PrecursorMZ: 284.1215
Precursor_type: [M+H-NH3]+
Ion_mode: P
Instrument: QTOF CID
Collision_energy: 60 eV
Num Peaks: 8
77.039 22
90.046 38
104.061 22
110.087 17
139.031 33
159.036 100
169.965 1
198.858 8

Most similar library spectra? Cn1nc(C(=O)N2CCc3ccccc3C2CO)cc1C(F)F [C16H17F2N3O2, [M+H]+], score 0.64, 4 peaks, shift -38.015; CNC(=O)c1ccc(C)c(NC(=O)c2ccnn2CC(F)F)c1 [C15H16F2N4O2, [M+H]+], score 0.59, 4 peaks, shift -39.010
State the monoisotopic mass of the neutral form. 300.1398
What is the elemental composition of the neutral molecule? C13H18F2N4O2
Key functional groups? amide; pyrazole
Report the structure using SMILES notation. Cn1nc(C(=O)NCC2(C(N)=O)CCCC2)cc1C(F)F
